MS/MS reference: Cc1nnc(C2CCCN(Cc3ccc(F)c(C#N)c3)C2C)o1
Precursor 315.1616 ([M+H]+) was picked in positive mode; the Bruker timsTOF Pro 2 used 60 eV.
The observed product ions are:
107.030/57 [C7H4F+] 108.027/13 114.034/3 124.088/6 134.041/100 [C8H5FN+] 139.088/5 [C7H11N2O+]
CCS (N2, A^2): 180.7
